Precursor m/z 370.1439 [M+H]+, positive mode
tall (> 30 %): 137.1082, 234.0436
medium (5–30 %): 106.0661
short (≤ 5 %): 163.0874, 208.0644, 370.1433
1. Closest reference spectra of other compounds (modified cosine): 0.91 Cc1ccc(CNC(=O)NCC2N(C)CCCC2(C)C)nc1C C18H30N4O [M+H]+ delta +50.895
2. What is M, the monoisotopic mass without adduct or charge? 369.1356
3. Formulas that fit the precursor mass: C19H20ClN5O (+2.7 ppm), C14H25F2N3O2S2 (+2.7 ppm), C11H23F4N3O4S (+5.6 ppm), C12H24F5N3S2 (+9.3 ppm); 86 CHNOPSFCl formulas within 10 ppm
4. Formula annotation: C19H20ClN5O
5. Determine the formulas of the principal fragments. 234.0436 C11H9ClN3O+, 163.0874 C9H11N2O+, 137.1082 C8H13N2+, 106.0661 C7H8N+
6. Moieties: urea, benzene ring, pyridine, pyrazole, aryl chloride
7. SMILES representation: Cc1cn(-c2ccccc2Cl)nc1NC(=O)N(C)C(C)c1ccccn1
8. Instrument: Bruker timsTOF Pro 2
9. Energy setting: 20 eV
10. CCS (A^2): 186.9
